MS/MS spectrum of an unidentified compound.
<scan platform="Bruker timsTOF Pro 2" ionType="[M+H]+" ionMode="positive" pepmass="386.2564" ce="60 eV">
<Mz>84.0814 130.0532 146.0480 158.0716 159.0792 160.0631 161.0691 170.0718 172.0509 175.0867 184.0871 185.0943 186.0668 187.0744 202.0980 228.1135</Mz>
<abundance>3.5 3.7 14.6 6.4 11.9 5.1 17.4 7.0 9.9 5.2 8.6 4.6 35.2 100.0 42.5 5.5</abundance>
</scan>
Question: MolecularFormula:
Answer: C21H31N5O2
Question: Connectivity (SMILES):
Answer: COc1cccc2ncnc(N3CCN(CC4CN(C(C)C)CCO4)CC3)c12
